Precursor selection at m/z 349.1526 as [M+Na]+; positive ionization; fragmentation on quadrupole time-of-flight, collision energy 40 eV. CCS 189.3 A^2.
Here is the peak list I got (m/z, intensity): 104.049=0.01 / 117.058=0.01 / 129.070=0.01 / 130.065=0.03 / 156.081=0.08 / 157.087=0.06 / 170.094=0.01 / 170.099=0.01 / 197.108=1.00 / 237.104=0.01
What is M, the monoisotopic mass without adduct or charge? 326.1630
Give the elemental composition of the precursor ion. C19H22N2NaO3+
Q: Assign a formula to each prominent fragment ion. 197.108 C13H13N2+
Give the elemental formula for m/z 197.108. C13H13N2+
Neutral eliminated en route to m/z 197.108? C6H9NaO3
Formula: C19H22N2O3
Sum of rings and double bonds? 10
Groups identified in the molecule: ester; alcohol; benzene ring; pyrazole
Structure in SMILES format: O=C(OCc1nn(-c2ccccc2)c2c1CCC2)C1(O)CCCC1
Name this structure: {1-phenyl-1H,4H,5H,6H-cyclopenta[c]pyrazol-3-yl}methyl 1-hydroxycyclopentane-1-carboxylate
